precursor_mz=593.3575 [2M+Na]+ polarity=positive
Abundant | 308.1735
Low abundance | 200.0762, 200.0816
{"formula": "C17H23N3O", "fragments": "308.1735 C17H23N3NaO+; 200.0816 C11H10N3O+", "smiles": "Cc1nccc(CCC(=O)N2CC3(CCC3)C2C2CC2)n1", "name": "1-{1-cyclopropyl-2-azaspiro[3.3]heptan-2-yl}-3-(2-methylpyrimidin-4-yl)propan-1-one", "instrument": "Bruker timsTOF Pro 2", "collision_energy": "40 eV", "ccs": "247.4"}
